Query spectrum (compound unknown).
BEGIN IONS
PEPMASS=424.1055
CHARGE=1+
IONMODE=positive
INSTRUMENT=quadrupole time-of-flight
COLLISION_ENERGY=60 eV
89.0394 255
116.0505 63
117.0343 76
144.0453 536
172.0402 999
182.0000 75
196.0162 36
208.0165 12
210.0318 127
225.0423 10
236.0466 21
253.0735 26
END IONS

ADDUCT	[M+H]+
FORMULA	C18H16F3N5O2S
SMILES	O=C(c1c[nH]c(=O)c2ccccc12)N1CCCN(c2nnc(C(F)(F)F)s2)CC1
